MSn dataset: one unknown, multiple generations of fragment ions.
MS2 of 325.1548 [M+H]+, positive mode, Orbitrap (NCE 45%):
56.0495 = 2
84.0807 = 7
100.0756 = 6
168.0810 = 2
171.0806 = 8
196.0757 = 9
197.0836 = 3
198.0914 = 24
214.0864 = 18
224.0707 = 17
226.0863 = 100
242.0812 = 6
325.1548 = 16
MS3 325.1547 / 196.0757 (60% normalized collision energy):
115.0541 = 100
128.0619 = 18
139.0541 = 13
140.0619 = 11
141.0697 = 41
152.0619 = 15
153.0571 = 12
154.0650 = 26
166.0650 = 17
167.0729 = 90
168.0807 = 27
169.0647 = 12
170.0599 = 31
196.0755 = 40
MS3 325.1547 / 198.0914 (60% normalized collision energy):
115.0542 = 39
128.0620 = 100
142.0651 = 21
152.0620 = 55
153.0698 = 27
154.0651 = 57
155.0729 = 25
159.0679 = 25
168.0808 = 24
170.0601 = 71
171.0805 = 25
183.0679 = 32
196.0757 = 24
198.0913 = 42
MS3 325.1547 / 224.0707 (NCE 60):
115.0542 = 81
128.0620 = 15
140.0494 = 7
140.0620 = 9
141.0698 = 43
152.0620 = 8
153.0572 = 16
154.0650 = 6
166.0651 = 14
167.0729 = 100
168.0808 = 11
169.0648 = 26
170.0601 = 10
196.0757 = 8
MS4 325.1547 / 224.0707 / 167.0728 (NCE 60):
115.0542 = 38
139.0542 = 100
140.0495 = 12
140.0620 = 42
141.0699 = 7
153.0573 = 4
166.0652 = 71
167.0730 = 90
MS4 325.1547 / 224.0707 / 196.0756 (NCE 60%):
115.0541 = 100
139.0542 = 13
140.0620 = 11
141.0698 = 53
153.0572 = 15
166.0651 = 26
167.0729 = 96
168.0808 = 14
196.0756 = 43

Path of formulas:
C19H21N2O3+, minus C6H11NO2 gives C13H10NO+
C19H21N2O3+, minus C6H9NO2 gives C13H12NO+
C19H21N2O3+, minus C5H11NO gives C14H10NO2+, minus C2HO2 gives C12H9N+
C19H21N2O3+, minus C5H11NO gives C14H10NO2+, minus CO gives C13H10NO+
{"formula": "C19H20N2O3", "smiles": "C(O)C1CCCN1C(=O)c1cncc(-c2ccc3c(c2)CCO3)c1"}
